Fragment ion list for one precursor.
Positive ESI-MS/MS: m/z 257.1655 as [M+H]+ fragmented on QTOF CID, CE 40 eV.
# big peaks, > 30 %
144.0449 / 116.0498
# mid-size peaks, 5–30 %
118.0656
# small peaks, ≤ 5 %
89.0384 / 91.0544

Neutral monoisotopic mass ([M+H]+): 257.1655 - 1.0073 = 256.1582 Da
10 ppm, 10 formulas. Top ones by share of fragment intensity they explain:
C8H22ClFN6 +1.5 ppm, 56%
C16H20N2O +2.6 ppm, 100%
C6H18F2N8O +4.1 ppm, 10%
C11H20F4N2 +7.7 ppm, 56%
C9H17FN8 +8.6 ppm, 66%
Formula C16H20N2O matches the most product ion signal (+2.6 ppm, 8 rings plus double bonds).
Explaining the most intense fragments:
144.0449 C9H6NO+, loss of C7H15N
118.0656 C8H8N+, loss of C8H13NO
116.0498 C8H6N+, loss of C8H15NO
Answer: C16H20N2O, CC(C)(CNC(=O)c1cccc2[nH]ccc12)C1CC1
